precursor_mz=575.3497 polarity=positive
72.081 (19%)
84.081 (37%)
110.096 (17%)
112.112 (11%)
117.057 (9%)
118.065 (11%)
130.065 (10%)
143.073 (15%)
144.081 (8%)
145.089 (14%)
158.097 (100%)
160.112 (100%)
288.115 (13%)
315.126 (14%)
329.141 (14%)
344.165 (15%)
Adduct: [M+H]+
Candidate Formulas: C36H42N6O (+0.7 ppm), C41H44F2 (+2.3 ppm), C28H53ClF2O7 (-4.1 ppm); 119 CHNOPSFCl formulas within 5 ppm
Formula: C36H42N6O
Rdbe: 19
Smiles: Cc1cn(CCN2CCN(c3ccccc3-c3cc(C#N)cc(C(=O)NCCCN4CCCC4)c3)CC2)c2ccccc12
Instrument: Orbitrap ID-X
Collision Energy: 60% (normalized)
